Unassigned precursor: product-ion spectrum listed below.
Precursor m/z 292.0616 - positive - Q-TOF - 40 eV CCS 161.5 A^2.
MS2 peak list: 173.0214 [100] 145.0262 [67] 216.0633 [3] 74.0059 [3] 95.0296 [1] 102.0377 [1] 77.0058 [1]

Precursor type [M+H]+; M(neutral) = 292.0616 - 1.0073 = 291.0543 Da.
Elemental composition C12H12F3NO2S (+0.8 ppm, RDBE 6), picked from 48 formulas within 10 ppm.
Assign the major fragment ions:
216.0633 C10H9F3NO+, loss of C2H4OS
173.0214 C8H4F3O+, loss of C4H9NOS
145.0262 C7H4F3+, loss of C5H9NO2S
Bond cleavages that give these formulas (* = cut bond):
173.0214 *C(=O)c1ccc(C(F)(F)F)cc1
145.0262 *c1ccc(C(F)(F)F)cc1
This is 4-[4-(trifluoromethyl)benzoyl]-1lambda4-thiomorpholin-1-one (C12H12F3NO2S): O=C(c1ccc(C(F)(F)F)cc1)N1CCS(=O)CC1
